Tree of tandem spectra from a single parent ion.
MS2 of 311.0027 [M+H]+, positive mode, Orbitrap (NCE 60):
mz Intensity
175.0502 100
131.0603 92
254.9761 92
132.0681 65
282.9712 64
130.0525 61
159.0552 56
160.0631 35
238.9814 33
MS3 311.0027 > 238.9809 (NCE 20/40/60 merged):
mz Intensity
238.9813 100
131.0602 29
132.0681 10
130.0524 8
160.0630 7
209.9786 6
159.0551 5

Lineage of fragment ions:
C12H12BrN2O3+ -(C3H4O2)-> C9H8BrN2O+
Formula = C12H11BrN2O3
Smiles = Brc1c(C(=O)OCC)cnc2ccc(OC)nc12
